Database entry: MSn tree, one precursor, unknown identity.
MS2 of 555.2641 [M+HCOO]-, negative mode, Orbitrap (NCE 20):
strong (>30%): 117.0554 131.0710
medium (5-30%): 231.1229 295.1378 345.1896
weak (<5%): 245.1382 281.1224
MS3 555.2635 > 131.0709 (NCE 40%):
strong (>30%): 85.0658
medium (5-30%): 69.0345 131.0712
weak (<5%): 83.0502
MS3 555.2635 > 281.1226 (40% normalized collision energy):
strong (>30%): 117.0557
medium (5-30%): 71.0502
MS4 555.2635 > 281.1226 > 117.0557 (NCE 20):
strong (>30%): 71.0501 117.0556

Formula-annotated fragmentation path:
C24H43O14- -(C18H32O11)-> C6H11O3-
C24H43O14- -(C13H22O6)-> C11H21O8- -(C6H12O5)-> C5H9O3-
- Elemental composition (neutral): C23H42O12
- SMILES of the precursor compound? CCC(C)C(O)C(=O)OC(C(=O)OC(C(=O)OCC(O)C(O)C(O)C(O)CO)C(C)CC)C(C)C
